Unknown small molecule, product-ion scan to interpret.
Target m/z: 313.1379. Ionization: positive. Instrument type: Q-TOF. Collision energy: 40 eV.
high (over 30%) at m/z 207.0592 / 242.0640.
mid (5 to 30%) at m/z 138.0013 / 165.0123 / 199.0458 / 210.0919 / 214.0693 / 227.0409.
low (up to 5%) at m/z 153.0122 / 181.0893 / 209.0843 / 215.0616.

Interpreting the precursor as [M+H]+ gives M = 313.1379 - 1.0073, i.e. 312.1306 Da.
Formula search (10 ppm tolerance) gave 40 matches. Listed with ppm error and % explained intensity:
C12H19F3N2O4 +3.0 ppm, 84%
C18H20N2OS +3.2 ppm, 99%
C10H16N8O4 +3.8 ppm, 73%
C8H18F2N8OS +4.4 ppm, 67%
Preferred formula C18H20N2OS -- +3.2 ppm, RDBE 10, strongest fragment support.
Peak-by-peak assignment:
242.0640 C14H12NOS+, loss of pyrrolidine (C4H9N)
227.0409 C13H9NOS+, loss of C5H12N
214.0693 C13H12NS+, loss of C5H9NO
207.0592 C10H11N2OS+, loss of C8H10
199.0458 C12H9NS+, loss of C6H12NO
165.0123 C7H5N2OS+, loss of C11H16
138.0013 C6H4NOS+, loss of C12H17N
It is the C18H20N2OS compound drawn as Cc1ccc(C)c(Sc2ncccc2C(=O)N2CCCC2)c1.
